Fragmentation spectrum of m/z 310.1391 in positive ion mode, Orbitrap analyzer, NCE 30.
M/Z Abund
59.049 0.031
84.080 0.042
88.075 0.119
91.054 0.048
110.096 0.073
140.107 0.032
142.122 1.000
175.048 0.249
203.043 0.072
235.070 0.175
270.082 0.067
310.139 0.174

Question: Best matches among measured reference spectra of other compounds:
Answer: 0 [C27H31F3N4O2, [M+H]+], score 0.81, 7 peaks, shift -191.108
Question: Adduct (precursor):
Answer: [M+H]+
Question: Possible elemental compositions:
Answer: C17H24ClNS (+0.1 ppm), C15H20FN3OS (+2.3 ppm), C13H25FNO2PS (-3.0 ppm); 13 CHNOPSFCl formulas within 5 ppm
Question: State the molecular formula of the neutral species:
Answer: C15H20FN3OS
Question: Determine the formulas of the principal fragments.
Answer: 235.070 C12H12FN2S+; 142.122 C8H16NO+; 110.096 C7H12N+; 91.054 C7H7+; 88.075 C4H10NO+
Question: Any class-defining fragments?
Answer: 84.080 = tetrahydropyridinium (piperidine type)
Question: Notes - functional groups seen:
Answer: methoxy, tertiary amine, benzene ring, piperidine, thiazole, aryl fluoride
Question: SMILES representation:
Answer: COCCN1CCC(Nc2nc3cccc(F)c3s2)CC1
